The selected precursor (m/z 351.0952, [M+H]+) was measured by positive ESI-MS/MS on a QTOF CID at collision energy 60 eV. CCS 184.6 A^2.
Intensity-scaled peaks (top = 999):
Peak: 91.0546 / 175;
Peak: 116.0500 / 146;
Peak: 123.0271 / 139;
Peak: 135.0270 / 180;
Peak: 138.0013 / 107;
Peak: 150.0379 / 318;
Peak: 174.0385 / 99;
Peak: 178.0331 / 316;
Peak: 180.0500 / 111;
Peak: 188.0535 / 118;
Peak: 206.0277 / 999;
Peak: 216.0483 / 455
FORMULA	C15H18N4O2S2
SMILES	CCNC(=O)c1c(NC(=O)c2snnc2C)sc2c1CCCC2
